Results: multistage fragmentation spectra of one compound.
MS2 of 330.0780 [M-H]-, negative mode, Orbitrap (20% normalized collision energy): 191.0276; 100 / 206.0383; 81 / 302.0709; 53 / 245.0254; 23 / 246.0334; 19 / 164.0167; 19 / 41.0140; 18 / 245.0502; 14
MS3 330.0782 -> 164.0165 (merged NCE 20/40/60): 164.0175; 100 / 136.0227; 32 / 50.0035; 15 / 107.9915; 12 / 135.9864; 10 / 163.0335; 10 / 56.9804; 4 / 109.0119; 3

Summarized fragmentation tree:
C13H12N7O2S- -(C5H6N6O)-> C8H6NOS-
formula: C13H13N7O2S
smiles: Cc1noc(CNC(=O)c2c(-n3cnnn3)sc3c2CCC3)n1
